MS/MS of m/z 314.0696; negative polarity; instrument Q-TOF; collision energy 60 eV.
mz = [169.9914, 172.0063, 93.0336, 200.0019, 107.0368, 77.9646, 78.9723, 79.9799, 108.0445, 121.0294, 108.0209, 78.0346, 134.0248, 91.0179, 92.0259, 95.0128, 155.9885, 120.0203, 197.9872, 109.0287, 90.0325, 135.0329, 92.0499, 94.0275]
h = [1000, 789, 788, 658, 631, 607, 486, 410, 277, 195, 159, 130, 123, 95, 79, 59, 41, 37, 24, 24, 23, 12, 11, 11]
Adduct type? [M-H]-
If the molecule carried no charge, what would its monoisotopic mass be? 315.0777
Give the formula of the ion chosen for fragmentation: C13H16NO6S-
Exercise: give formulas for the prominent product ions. 200.0019 C7H6NO4S-; 172.0063 C6H6NO3S-; 169.9914 C6H4NO3S-; 93.0336 C6H5O-; 77.9646 NO2S-
Deduce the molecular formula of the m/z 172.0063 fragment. C6H6NO3S-
Anyone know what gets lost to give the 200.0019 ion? C6H10O2
What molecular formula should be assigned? C13H17NO6S
From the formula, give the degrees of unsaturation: 6
Which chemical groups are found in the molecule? carboxylic acid, sulfonamide, benzene ring
Can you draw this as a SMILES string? c1cc2c(cc1S(=O)(=O)NCC(C(=O)O)C(C)C)OCO2
